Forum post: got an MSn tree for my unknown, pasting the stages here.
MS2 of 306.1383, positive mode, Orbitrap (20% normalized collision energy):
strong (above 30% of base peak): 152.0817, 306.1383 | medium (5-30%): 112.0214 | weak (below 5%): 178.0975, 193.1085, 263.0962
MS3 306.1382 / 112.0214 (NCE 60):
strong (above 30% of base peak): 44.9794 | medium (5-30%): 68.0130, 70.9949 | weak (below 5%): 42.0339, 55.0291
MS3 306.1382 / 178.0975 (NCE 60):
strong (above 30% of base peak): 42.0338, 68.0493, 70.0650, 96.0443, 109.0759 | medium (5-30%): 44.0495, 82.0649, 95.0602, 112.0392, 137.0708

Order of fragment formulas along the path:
C14H20N5OS+, minus C9H14N4O gives C5H6NS+
C14H20N5OS+, minus C5H8N2S gives C9H12N3O+
adduct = [M+H]+
formula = C14H19N5OS
smiles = COc1cc(N2CCN(Cc3csc(C)n3)CC2)ncn1
